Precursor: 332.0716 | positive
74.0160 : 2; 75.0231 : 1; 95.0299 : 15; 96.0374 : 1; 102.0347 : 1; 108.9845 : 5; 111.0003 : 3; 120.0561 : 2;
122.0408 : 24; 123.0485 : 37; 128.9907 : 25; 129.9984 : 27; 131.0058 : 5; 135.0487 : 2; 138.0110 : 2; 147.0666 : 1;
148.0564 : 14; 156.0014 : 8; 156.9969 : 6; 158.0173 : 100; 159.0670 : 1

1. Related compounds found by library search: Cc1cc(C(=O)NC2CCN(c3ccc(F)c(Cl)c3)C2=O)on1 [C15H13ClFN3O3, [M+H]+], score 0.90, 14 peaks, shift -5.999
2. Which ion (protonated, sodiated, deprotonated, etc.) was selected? [M+H]+
3. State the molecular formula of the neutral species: C15H11ClFN5O
4. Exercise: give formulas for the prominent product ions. 158.0173 C7H6ClFN+; 129.9984 C6H4ClF+; 123.0485 C7H6FN+
5. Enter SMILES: N#Cc1cnc(NC2CCN(c3ccc(Cl)c(F)c3)C2=O)cn1
6. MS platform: Bruker timsTOF Pro 2
7. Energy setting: 60 eV
8. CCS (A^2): 181.1
